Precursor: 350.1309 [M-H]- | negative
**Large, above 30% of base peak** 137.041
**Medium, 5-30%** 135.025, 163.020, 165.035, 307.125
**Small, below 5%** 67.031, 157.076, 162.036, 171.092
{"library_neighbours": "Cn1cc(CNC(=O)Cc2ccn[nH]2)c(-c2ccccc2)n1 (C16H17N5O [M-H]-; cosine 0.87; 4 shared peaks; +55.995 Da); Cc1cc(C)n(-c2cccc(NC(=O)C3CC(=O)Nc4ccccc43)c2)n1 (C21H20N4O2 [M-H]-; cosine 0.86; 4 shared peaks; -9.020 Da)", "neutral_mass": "351.1383", "formula": "C20H18FN3O2", "name": "5-fluoro-N-({3-[(1H-pyrazol-1-yl)methyl]phenyl}methyl)-2,3-dihydro-1-benzofuran-2-carboxamide", "smiles": "O=C(NCc1cccc(Cn2cccn2)c1)C1Cc2cc(F)ccc2O1", "instrument": "Bruker timsTOF Pro 2", "collision_energy": "40 eV", "ccs": "187.2"}
